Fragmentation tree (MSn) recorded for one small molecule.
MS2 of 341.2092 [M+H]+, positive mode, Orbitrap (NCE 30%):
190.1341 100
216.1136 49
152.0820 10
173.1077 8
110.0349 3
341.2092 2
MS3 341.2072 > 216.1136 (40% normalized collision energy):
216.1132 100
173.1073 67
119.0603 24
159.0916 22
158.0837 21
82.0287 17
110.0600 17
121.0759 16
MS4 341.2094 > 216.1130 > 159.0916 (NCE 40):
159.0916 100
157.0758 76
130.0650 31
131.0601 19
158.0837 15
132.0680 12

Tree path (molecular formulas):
C18H25N6O+ -(C6H11N3)-> C12H14N3O+ -(C2H3NO)-> C10H11N2+
Q: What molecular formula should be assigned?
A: C18H24N6O
Q: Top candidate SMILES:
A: CC(C)n1cc(NC(=O)N2Cc3ncccc3N3CCCC3C2)cn1
